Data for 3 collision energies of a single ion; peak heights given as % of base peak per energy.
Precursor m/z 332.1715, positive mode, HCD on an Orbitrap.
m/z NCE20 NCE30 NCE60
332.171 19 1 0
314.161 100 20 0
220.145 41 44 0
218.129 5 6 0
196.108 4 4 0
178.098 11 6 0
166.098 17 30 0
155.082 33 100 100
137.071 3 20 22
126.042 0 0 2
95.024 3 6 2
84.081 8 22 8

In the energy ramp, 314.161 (C16H20N5O2+) starts as the base peak and 155.082 (C7H11N2O2+) ends as it.
- Precursor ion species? [M+H]+
- For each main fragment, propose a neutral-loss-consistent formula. 314.161 C16H20N5O2+; 220.145 C12H18N3O+; 178.098 C9H12N3O+; 166.098 C8H12N3O+; 155.082 C7H11N2O2+; 137.071 C7H9N2O+; 84.081 C5H10N+
- Composition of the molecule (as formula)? C16H21N5O3
- Structure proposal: CCCc1cc(C(=O)N2CCC(n3cc(C(=O)O)cn3)CC2)n[nH]1
